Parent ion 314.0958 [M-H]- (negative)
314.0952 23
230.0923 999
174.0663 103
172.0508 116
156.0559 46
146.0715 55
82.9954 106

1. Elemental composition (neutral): C16H17N3O2S
2. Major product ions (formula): 230.0923 C12H12N3O2-; 174.0663 C9H8N3O-; 172.0508 C9H6N3O-; 146.0715 C8H8N3-; 82.9954 C4H3S-
3. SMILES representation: O=C(Cn1c(NCCCO)nc2ccccc21)c1cccs1
4. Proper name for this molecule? 2-{2-[(3-hydroxypropyl)amino]-1H-benzimidazol-1-yl}-1-(2-thienyl)ethanone
5. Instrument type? Orbitrap ID-X
6. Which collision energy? NCE 30
